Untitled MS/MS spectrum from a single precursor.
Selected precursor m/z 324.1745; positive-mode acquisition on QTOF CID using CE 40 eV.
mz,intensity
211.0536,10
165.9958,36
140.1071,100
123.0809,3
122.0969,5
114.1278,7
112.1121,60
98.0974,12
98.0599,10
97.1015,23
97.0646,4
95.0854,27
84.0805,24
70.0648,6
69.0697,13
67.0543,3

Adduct [M+H]+ -> M = 324.1745 - 1.0073 = 323.1672 Da
A 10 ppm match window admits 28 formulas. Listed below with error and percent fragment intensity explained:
C16H25N3O2S +1.5 ppm, 94%
C15H27ClFNO3 +2.7 ppm, 84%
C14H27FNO4P +3.3 ppm, 85%
C14H30NO3PS -3.6 ppm, 82%
C17H26NO3P +6.8 ppm, 82%
Fragment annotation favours C16H25N3O2S, with a +1.5 ppm error and RDBE of 6.
Top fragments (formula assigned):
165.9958 C7H4NO2S+, loss of C9H22N2
140.1071 C8H14NO+, loss of C8H12N2OS
112.1121 C7H14N+, loss of C9H12N2O2S
97.1015 C7H13+, loss of C9H13N3O2S
95.0854 C7H11+, loss of C9H15N3O2S
84.0805 C5H10N+, loss of C11H16N2O2S
69.0697 C5H9+, loss of C11H17N3O2S
Final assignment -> N-[5-(ethylcarbamoyl)-2-methylthiophen-3-yl]azocane-1-carboxamide, C16H25N3O2S, CCNC(=O)c1cc(NC(=O)N2CCCCCCC2)c(C)s1
